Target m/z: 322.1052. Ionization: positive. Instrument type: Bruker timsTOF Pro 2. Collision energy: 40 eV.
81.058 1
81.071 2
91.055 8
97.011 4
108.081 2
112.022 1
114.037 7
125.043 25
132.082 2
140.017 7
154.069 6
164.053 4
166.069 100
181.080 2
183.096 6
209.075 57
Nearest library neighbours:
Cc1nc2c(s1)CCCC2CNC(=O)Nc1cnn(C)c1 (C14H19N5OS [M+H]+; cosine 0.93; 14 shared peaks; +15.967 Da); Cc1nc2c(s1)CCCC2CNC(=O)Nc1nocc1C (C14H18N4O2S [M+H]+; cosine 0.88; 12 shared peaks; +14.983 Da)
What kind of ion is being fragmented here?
[M+H]+
Neutral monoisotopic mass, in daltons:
321.0970
Formula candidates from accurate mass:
C12H17F6NS (-2.1 ppm), C15H19N3OS2 (+3.0 ppm), C16H20NO2PS (+8.4 ppm), C9H15F4N3O5 (+9.8 ppm); 65 CHNOPSFCl formulas within 10 ppm
Which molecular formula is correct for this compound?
C15H19N3OS2
Inferred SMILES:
Cc1nc2c(s1)CCCC2CNC(=O)Nc1cscc1C
